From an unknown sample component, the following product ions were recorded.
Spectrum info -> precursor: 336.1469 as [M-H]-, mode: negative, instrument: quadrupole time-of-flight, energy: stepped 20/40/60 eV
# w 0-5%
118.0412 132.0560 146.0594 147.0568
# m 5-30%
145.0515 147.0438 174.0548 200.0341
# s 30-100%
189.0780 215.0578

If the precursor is [M-H]-, then M = 336.1469 + 1.0073 = 337.1542 Da.
Taking C18H19N5O2 from the 38 candidates at 10 ppm (+0.9 ppm error, RDBE 12).
Diagnostic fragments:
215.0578 C10H7N4O2-, loss of C8H11N
200.0341 C9H4N4O2-, loss of C9H14N
189.0780 C9H9N4O-, loss of C9H9NO
145.0515 C7H5N4-, loss of C11H13NO2
Fragment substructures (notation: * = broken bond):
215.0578 *C(=O)CN(C)C(=O)c1ccc2nncn2c1
200.0341 *C(=O)CN(*)C(=O)c1ccc2nncn2c1
189.0780 *CN(C)C(=O)c1ccc2nncn2c1
Which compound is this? N-(2,5-dimethylphenyl)-2-(N-methyl-1-{[1,2,4]triazolo[4,3-a]pyridin-6-yl}formamido)acetamide, C18H19N5O2, SMILES Cc1ccc(C)c(NC(=O)CN(C)C(=O)c2ccc3nncn3c2)c1.
